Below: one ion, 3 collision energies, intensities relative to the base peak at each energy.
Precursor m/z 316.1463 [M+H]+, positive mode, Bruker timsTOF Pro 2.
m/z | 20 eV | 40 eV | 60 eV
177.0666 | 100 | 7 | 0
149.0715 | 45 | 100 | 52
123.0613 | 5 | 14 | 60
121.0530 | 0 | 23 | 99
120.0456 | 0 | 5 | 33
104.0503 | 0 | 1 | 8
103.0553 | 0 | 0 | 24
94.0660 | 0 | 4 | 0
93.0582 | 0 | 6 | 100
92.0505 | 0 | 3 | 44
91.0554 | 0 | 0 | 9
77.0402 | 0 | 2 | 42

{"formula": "C17H18FN3O2", "smiles": "Cc1ccc(CNC(=O)Cn2nc(C3CC3)ccc2=O)cc1F", "name": "2-(3-cyclopropyl-6-oxo-1,6-dihydropyridazin-1-yl)-N-[(3-fluoro-4-methylphenyl)methyl]acetamide"}
